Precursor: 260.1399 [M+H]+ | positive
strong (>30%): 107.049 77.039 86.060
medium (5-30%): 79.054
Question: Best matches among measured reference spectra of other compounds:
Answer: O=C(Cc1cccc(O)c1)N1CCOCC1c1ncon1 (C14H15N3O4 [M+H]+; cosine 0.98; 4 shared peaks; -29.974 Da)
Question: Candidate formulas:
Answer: C14H17N3O2 (+2.1 ppm), C11H21ClF3N (+4.5 ppm), C13H22ClNO2 (-5.0 ppm), C9H18ClN7 (+5.4 ppm), C7H14FN9O (+8.1 ppm); 12 CHNOPSFCl formulas within 10 ppm
Question: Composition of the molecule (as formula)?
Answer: C14H17N3O2
Question: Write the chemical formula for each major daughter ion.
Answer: 107.049 C7H7O+, 86.060 C4H8NO+, 77.039 C6H5+
Question: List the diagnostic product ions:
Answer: 107.049 = hydroxybenzyl; 77.039 = phenyl
Question: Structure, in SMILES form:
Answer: O=C(CCCn1ccnc1)NCc1ccc(O)cc1
Question: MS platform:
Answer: Bruker timsTOF Pro 2
Question: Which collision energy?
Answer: 60 eV
Question: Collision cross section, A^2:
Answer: 155.2
